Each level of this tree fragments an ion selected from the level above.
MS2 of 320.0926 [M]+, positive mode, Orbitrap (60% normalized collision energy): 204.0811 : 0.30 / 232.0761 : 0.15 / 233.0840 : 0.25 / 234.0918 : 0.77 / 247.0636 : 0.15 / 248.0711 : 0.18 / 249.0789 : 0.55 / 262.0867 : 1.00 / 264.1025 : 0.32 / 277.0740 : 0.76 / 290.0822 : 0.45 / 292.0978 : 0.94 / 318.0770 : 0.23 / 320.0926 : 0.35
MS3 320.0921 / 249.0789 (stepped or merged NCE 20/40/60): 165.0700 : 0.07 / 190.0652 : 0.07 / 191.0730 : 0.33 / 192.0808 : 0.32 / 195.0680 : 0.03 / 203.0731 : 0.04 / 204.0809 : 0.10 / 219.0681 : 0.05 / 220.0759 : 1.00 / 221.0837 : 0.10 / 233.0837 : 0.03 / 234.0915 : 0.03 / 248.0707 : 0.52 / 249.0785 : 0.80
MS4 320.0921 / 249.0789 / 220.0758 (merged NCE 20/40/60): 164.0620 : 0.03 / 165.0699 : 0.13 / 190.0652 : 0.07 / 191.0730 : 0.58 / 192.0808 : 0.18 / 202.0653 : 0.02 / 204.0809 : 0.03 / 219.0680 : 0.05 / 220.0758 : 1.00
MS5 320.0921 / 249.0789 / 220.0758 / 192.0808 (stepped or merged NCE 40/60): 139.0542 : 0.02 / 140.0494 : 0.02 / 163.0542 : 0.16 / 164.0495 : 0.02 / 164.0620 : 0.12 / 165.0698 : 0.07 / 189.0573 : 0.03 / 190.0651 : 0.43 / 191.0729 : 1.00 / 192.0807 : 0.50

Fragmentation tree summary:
C19H14NO4+, minus C3H3O2 gives C16H11NO2+, minus CHO gives C15H10NO+, minus CO gives C14H10N+
Composition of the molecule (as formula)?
C19H14NO4+
Natural-product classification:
Alkaloids > Tyrosine alkaloids > Protoberberine alkaloids
Any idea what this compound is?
Coptisine
Predicted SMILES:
c1c2c(cc3c1OCO3)-c1cc3ccc4c(c3c[n+]1CC2)OCO4
What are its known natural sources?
Fumaria capreolata, Coptis japonica, Chelidonium majus and 69 more
